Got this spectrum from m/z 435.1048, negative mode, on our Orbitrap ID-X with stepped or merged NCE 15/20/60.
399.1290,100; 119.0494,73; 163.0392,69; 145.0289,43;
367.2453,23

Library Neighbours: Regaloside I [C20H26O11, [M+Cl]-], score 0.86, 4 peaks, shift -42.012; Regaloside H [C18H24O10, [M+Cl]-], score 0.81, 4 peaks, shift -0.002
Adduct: [M+Cl]-
Candidate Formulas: C10H25ClF3N6O3P (-3.1 ppm), C24H21N2O2P (+3.3 ppm), C18H24O10 (-3.9 ppm), C17H31Cl2O4P (+4.2 ppm); 79 CHNOPSFCl formulas within 5 ppm
Formula: C18H24O10
Fragments: 399.1290 C18H23O10-; 163.0392 C9H7O3-; 145.0289 C9H5O2-; 119.0494 C8H7O-
Class: Lipids and lipid-like molecules > Glycerolipids
Groups: ester, phenol, alcohol, glycoside, benzene ring
Name: Regaloside A
Smiles: O=C(C=Cc1ccc(O)cc1)OCC(O)COC1OC(CO)C(O)C(O)C1O
Main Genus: Lilium
